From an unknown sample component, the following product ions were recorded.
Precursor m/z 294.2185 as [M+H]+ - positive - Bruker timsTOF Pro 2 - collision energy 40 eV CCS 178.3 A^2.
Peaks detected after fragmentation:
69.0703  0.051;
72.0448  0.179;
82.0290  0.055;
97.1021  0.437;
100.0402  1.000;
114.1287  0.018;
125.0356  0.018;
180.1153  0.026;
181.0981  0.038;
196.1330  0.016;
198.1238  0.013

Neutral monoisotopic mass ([M+H]+): 294.2185 - 1.0073 = 293.2112 Da
Accurate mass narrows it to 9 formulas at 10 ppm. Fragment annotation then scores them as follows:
C9H27N9S +0.7 ppm, 42%
C16H27N3O2 +3.1 ppm, 100%
C11H28ClN7 +6.0 ppm, 43%
In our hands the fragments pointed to C16H27N3O2: +3.1 ppm, RDBE 5.
Consistent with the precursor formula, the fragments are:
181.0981 C9H13N2O2+, loss of C7H15N
97.1021 C7H13+, loss of C9H15N3O2
82.0290 C4H4NO+, loss of C12H24N2O
72.0448 C3H6NO+, loss of C13H22N2O
69.0703 C5H9+, loss of C11H19N3O2
Result: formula C16H27N3O2, SMILES CC1CCCCC1NC(=O)CCc1nc(C(C)(C)C)no1
